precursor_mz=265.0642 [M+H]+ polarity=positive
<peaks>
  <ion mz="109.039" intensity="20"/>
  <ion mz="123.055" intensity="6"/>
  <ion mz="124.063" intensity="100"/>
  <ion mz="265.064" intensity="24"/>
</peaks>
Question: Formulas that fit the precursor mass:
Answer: C6H11F3N2O6 (0.0 ppm), C12H12N2O3S (+0.2 ppm), C10H6F2N6O (-0.7 ppm), C10H14FO5P (+2.4 ppm), C9H16ClF3OS (+2.6 ppm); 20 CHNOPSFCl formulas within 5 ppm
Question: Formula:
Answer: C12H12N2O3S
Question: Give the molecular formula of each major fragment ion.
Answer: 124.063 C6H8N2O+, 123.055 C6H7N2O+, 109.039 C5H5N2O+
Question: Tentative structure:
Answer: N(c1ccc(OC)nc1)S(=O)(=O)c1ccccc1
Question: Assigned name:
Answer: N-(6-methoxy-3-pyridinyl)benzenesulfonamide
Question: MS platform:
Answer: Orbitrap ID-X
Question: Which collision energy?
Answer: NCE 30
